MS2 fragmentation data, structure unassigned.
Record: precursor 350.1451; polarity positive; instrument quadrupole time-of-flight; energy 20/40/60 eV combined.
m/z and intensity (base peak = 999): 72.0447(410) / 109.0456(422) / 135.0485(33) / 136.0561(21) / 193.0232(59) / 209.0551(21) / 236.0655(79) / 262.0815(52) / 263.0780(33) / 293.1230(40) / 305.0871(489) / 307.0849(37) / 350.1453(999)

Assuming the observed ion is [M+H]+, M is 350.1451 - 1.0073 = 349.1378 Da.
Even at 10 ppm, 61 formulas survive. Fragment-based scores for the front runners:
C11H23F3N3O4P 0.0 ppm, 97%
C16H20FN5OS +1.6 ppm, 98%
C15H22ClF2N3O2 +2.8 ppm, 98%
C14H22F2N3O3P +3.3 ppm, 98%
C13H18F3N5O3 +4.7 ppm, 98%
Both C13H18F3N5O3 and C16H20FN5OS rationalize the MS/MS pattern to the same extent, and the correct formula is C16H20FN5OS (+1.6 ppm, RDBE 9).
The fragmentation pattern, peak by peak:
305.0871 C14H14FN4OS+, loss of dimethylamine or ethylamine (C2H7N)
263.0780 C12H12FN4S+, loss of C4H9NO
262.0815 C13H13FN3S+, loss of C3H8N2O
236.0655 C11H11FN3S+, loss of C5H10N2O
193.0232 C9H6FN2S+, loss of C7H15N3O
109.0456 C7H6F+, loss of C9H15N5OS; fluorobenzyl
72.0447 C3H6NO+, loss of C13H15FN4S
These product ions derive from CN(C)C(=O)N1CCN(c2nnc(Cc3ccccc3F)s2)CC1, molecular formula C16H20FN5OS.
